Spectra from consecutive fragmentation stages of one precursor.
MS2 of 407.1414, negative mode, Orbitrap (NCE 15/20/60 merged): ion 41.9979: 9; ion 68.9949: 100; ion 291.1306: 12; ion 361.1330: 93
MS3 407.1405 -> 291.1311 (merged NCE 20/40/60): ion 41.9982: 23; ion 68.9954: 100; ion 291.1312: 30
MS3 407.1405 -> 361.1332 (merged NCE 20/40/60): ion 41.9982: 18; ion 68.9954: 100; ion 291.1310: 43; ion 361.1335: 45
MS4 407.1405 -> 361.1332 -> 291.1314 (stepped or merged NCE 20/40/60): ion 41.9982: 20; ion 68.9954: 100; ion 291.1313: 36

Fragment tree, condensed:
C15H21F6N2O4- -(C4H4O4)-> C11H17F6N2-
C15H21F6N2O4- -(CH2O2)-> C14H19F6N2O2- -(CHF3)-> C13H18F3N2O2-
Which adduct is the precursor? [M+HCOO]-
Determine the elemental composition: C14H20F6N2O2
Exam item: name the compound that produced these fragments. 2,2,2-trifluoro-N-({1,3,3-trimethyl-5-[(trifluoroacetyl)amino]cyclohexyl}methyl)acetamide
Structure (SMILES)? CC1(C)CC(NC(=O)C(F)(F)F)CC(C)(CNC(=O)C(F)(F)F)C1
